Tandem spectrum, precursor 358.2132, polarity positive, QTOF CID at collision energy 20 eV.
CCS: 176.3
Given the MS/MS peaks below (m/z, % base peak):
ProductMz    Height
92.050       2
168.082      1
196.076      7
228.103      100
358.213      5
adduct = [M+H]+
formula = C20H27N3O3
name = ({3-methoxy-4-[(pyridin-4-yl)methoxy]phenyl}methyl)[(4-methylmorpholin-2-yl)methyl]amine
smiles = COc1cc(CNCC2CN(C)CCO2)ccc1OCc1ccncc1
